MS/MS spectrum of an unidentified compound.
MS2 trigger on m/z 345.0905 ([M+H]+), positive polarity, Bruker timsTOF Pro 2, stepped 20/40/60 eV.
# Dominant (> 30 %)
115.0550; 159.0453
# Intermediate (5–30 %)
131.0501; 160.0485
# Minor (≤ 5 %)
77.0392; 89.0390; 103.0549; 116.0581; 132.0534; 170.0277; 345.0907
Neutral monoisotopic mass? 344.0831
The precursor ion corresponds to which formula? C17H17N2O4S+
Exercise: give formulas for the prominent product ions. 159.0453 C10H7O2+; 131.0501 C9H7O+; 115.0550 C9H7+; 103.0549 C8H7+
Suggest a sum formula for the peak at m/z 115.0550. C9H7+
Interpret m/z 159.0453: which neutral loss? C7H10N2O2S
Which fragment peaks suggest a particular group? 77.0392 = phenyl
State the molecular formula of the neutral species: C17H16N2O4S
Q: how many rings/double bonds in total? 11
Contained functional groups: ester; amide; benzene ring; thiazole
Any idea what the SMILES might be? CCOC(=O)c1csc(CNC(=O)C2=Cc3ccccc3OC2)n1
